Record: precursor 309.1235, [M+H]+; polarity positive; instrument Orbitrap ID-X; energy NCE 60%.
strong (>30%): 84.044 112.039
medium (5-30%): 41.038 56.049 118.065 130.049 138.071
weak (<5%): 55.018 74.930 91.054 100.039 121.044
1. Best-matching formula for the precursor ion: C15H18FN2O4+
2. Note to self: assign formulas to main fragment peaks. 138.071 C8H9FN+; 118.065 C8H8N+; 112.039 C5H6NO2+; 84.044 C4H6NO+; 56.049 C3H6N+; 55.018 C3H3O+; 41.038 C3H5+
3. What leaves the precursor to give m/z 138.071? C7H9NO4
4. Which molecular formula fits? C15H17FN2O4
5. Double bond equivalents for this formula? 8
6. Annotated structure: COC(CNC(=O)CN1C(=O)CCC1=O)c1cccc(F)c1
